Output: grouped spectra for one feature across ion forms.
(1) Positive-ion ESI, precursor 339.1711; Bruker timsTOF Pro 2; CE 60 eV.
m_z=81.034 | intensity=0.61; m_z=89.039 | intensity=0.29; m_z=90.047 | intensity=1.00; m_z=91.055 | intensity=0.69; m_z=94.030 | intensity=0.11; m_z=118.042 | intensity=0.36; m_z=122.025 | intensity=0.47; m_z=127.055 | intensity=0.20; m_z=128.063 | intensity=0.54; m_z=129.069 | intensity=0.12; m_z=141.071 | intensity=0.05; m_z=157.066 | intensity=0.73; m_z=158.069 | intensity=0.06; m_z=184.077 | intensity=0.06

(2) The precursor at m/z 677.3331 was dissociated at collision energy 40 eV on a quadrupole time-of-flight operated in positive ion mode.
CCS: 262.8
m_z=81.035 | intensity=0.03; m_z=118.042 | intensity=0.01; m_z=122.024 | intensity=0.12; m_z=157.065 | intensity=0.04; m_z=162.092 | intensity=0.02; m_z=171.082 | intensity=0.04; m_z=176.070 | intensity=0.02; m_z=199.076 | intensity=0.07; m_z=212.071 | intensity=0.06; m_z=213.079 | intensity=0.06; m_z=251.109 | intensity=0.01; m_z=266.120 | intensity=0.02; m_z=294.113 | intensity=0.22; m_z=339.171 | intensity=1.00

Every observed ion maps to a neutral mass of 338.1638 from 339.1711 as [M+H]+, 338.1629 from 677.3331 as [2M+H]+.
Formula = C20H22N2O3
Fragments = from the [M+H]+ precursor, 122.025 C6H4NO2+; 118.042 C8H6O+; 91.055 C7H7+; 90.047 C7H6+; 81.034 C5H5O+
Smiles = CN(C)Cc1ccc(C(=O)N(Cc2ccco2)Cc2ccco2)cc1
Name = 4-[(dimethylamino)methyl]-N,N-bis[(furan-2-yl)methyl]benzamide
